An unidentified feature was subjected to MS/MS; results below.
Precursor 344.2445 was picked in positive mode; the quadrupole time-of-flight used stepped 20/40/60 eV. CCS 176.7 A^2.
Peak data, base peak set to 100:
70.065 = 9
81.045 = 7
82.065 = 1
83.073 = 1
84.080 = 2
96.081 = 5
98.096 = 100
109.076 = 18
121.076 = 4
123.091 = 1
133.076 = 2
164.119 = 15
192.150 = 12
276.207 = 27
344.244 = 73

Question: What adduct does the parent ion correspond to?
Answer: [M+H]+
Question: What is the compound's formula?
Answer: C19H29N5O
Question: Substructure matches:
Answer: tertiary amine; piperidine; imidazole; pyrazole
Question: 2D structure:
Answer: CCn1nccc1C1OCCCC1CN1CCC(n2ccnc2)CC1
Question: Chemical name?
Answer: 1-{[(2R,3S)-2-(1-ethyl-1H-pyrazol-5-yl)oxan-3-yl]methyl}-4-(1H-imidazol-1-yl)piperidine
